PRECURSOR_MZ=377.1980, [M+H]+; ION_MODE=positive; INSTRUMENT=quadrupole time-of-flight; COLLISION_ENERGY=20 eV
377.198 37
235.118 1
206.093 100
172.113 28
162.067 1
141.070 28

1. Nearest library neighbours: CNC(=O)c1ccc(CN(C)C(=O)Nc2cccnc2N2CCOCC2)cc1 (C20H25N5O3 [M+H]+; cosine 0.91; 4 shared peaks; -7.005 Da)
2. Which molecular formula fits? C22H24N4O2
3. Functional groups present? urea; benzene ring; pyridine; morpholine
4. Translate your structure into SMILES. CN(Cc1cccc2ccccc12)C(=O)Nc1cccnc1N1CCOCC1
